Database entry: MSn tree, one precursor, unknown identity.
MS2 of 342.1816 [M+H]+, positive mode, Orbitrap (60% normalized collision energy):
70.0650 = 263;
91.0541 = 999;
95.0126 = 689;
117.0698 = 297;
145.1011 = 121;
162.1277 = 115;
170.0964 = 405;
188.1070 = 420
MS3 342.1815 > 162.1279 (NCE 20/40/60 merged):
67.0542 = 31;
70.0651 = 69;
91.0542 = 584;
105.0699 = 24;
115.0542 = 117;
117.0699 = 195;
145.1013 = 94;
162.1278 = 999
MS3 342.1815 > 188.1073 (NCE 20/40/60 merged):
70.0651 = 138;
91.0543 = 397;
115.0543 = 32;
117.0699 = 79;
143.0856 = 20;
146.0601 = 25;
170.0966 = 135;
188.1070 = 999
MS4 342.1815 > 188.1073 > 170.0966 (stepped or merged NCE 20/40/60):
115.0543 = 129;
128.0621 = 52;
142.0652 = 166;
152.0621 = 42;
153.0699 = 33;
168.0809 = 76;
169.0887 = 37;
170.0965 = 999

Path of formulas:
C19H24N3O3+ -(C8H8N2O3)-> C11H16N+
C19H24N3O3+ -(C7H10N2O2)-> C12H14NO+ -(H2O)-> C12H12N+
1. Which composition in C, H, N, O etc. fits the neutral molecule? C19H23N3O3
2. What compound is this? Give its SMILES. O=C(NCCNC(=O)N1CCCC1Cc1ccccc1)c1ccco1
